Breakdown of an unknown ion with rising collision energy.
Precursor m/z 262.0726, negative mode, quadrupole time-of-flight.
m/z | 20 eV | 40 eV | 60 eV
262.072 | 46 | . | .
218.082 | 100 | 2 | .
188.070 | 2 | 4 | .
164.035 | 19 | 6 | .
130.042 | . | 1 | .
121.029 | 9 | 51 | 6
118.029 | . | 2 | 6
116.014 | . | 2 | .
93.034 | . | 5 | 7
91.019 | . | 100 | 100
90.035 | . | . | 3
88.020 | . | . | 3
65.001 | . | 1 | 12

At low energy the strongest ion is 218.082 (C12H12NO3-), but at high energy 91.019 (C6H3O-) outgrows it.
1. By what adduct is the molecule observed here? [M-H]-
2. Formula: C13H13NO5
3. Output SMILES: O1COc2ccc(C(=O)N3CCC(C(=O)O)C3)cc21
